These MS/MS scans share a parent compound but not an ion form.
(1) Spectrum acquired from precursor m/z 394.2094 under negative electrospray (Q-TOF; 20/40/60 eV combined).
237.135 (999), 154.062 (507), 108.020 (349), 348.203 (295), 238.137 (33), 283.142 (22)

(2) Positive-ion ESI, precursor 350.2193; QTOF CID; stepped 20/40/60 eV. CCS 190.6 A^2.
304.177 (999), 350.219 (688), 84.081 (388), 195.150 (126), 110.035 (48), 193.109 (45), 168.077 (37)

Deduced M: 349.2112 from 394.2094 as [M+HCOO]-, 349.2120 from 350.2193 as [M+H]+.
formula	C17H27N5O3
fragments	from the [M+H]+ precursor, 304.177 C15H22N5O2+, 195.150 C11H19N2O+, 193.109 C9H13N4O+, 110.035 C4H4N3O+, 84.081 C5H10N+
smiles	C(C)OC(=O)c1ncn(C2CCN(C(=O)NC3CCCC3)CC2)c1N
